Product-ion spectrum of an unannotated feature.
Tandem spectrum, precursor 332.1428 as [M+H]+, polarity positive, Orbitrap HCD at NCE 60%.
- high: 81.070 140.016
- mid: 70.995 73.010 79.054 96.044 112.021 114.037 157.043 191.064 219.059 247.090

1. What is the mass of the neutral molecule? 331.1354
2. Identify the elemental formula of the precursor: C17H22N3O2S+
3. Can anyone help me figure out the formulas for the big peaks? 191.064 C10H11N2S+; 157.043 C6H9N2OS+; 140.016 C6H6NOS+; 114.037 C5H8NS+; 112.021 C5H6NS+; 96.044 C5H6NO+; 81.070 C6H9+; 79.054 C6H7+
4. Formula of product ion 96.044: C5H6NO+
5. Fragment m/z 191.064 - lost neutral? C7H11NO2
6. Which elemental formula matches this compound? C17H21N3O2S
7. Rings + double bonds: 9
8. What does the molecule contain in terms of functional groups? amide; pyridine; thiazole
9. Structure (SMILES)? Cc1nc(C)c(C(=O)NC2CCC(Oc3ccccn3)CC2)s1
